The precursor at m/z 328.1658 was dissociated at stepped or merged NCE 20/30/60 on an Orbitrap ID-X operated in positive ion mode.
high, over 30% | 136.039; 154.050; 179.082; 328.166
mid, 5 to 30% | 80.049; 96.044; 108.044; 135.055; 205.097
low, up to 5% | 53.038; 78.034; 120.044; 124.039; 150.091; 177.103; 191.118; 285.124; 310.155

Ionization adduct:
[M+H]+
Elemental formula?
C18H21N3O3
Tentative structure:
Cn1cccc(C(=O)N2CCN(c3ccccc3OC)CC2)c1=O
